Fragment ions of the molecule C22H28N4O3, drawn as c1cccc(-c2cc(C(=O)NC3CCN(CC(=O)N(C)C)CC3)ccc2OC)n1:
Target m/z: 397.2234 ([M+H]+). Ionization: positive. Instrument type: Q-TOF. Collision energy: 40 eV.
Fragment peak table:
+++ > 30 %: 212.0710 [C13H10NO2+] | ++ 5–30 %: 184.0764 [C12H10NO+], 169.0533 | + ≤ 5 %: 96.0814 [C6H10N+]
CCS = 207.9
